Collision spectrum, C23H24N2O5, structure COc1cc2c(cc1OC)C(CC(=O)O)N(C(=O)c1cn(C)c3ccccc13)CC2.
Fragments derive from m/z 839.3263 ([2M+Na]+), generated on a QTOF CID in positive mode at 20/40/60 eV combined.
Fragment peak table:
Masse 158.060, Int. 4.2
Masse 198.054, Int. 14.4
Masse 214.083, Int. 3.6
Masse 240.064, Int. 11.6
Masse 431.158, Int. 100.0
Masse 839.322, Int. 3.7
CCS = 290.8
